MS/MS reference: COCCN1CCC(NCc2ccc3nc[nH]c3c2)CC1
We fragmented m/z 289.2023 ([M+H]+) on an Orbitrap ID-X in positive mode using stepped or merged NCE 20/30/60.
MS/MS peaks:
strong (>30%): 131.060 [C8H7N2+] 159.149 [C8H19N2O+] 142.123 [C8H16NO+]
medium (5-30%): 289.203 [C16H25N4O+] 59.049 [C3H7O+] 55.054 [C4H7+]
weak (<5%): 88.075 [C4H10NO+] 104.049 84.081 [C5H10N+] 110.096 [C7H12N+] 58.065 [C3H8N+] 56.049 [C3H6N+]
